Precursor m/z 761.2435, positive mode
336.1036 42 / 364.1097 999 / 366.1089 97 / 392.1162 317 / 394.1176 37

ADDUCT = [2M+Na]+
FORMULA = C18H19N5O2S
PRECURSOR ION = C36H38N10NaO4S2+
INSTRUMENT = Bruker timsTOF Pro 2
COLLISION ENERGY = 40 eV
CCS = 259.6
